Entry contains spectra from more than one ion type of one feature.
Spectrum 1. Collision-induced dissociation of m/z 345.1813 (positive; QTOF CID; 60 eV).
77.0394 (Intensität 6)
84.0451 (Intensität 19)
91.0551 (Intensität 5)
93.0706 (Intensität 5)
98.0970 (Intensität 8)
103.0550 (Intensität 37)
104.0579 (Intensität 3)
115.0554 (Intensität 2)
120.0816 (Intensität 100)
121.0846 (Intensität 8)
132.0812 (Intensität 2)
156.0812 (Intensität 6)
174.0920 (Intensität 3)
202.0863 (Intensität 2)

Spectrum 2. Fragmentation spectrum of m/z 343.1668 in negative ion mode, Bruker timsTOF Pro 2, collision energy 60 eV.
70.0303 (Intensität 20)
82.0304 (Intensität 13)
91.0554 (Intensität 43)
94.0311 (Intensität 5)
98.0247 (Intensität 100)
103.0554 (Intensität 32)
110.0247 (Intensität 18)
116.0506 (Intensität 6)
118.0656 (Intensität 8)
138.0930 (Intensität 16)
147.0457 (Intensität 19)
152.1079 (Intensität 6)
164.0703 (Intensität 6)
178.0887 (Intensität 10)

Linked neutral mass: 344.1740 from 345.1813 as [M+H]+, 344.1741 from 343.1668 as [M-H]-
1. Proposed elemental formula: C19H24N2O4
2. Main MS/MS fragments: from the [M+H]+ precursor, 156.0812 C11H10N+; 120.0816 C8H10N+; 103.0550 C8H7+; 98.0970 C6H12N+; 84.0451 C4H6NO+
3. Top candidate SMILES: O=C(NC(Cc1ccccc1)C(=O)O)C1CC(=O)N(C2CCCC2)C1
